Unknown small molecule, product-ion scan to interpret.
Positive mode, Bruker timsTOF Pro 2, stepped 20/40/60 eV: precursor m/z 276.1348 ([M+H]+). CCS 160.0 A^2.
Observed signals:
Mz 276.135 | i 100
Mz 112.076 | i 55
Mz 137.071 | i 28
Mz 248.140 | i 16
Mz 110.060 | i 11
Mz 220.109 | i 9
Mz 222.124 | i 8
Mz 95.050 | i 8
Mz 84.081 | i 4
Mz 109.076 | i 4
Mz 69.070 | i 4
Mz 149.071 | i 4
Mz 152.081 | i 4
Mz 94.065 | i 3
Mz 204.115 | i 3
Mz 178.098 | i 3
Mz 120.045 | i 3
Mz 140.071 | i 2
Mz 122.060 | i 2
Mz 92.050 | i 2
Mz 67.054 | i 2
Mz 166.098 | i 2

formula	C14H17N3O3
name	5-[3-(2,5-dimethylfuran-3-yl)-1,2,4-oxadiazol-5-yl]-5-methylpiperidin-2-one
smiles	Cc1cc(-c2noc(C3(C)CCC(=O)NC3)n2)c(C)o1
